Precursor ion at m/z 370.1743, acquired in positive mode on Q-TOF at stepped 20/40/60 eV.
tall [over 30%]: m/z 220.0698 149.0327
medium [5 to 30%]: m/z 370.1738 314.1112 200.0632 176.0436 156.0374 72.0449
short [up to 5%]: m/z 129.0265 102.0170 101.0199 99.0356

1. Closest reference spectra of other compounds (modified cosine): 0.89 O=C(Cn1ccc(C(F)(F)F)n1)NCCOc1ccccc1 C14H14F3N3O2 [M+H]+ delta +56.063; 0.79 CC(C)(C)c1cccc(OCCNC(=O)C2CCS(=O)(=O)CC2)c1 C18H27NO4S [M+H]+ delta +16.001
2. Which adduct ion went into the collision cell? [M+H]+
3. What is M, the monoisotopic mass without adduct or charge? 369.1664
4. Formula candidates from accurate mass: C11H22F3N9S (-0.2 ppm), C18H22F3N3O2 (+1.7 ppm), C17H33Cl2NOS (+2.8 ppm); 68 CHNOPSFCl formulas within 10 ppm
5. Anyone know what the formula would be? C18H22F3N3O2
6. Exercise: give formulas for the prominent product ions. 314.1112 C14H15F3N3O2+; 220.0698 C8H9F3N3O+; 149.0327 C5H4F3N2+
7. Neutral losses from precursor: C4H8 (butene) to 314.1112
8. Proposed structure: CC(C)(C)c1ccc(OCCNC(=O)Cn2ccc(C(F)(F)F)n2)cc1
